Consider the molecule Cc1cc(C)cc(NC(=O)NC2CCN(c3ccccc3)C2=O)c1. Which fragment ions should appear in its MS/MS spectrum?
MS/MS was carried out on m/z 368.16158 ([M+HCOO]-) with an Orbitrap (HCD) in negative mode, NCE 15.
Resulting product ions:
[44.99765, 100] [201.06599, 17] [C11H9N2O2-] [322.15508, 54] [C19H20N3O2-]
